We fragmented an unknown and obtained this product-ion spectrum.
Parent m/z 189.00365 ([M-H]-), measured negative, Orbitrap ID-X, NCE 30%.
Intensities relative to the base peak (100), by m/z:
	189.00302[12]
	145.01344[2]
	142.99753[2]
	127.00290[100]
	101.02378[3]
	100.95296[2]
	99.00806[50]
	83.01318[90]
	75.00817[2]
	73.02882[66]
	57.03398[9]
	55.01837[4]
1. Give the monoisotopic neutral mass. 190.0114
2. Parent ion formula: C6H5O7-
3. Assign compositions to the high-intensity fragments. 127.00290 C5H3O4-, 83.01318 C4H3O2-, 73.02882 C3H5O2-
4. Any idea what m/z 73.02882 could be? C3H5O2-
5. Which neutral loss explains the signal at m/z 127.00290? CH2O3
6. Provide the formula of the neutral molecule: C6H6O7
7. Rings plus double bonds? 4
8. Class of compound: Organic acids and derivatives > Carboxylic acids and derivatives
9. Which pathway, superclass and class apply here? Amino acids and Peptides; Small peptides
10. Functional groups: carboxylic acid, lactone, alcohol
11. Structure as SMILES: O=C1CC(O)(C(=O)O)C(C(=O)O)O1
12. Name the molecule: Garcinia lactone
13. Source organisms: Garcinia gummi-gutta, Garcinia cowa, Garcinia hanburyi
